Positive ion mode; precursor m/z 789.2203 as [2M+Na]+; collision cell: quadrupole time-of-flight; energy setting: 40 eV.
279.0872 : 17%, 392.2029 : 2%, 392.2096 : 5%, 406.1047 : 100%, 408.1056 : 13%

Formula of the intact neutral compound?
C16H21N3O6S
Total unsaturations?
8
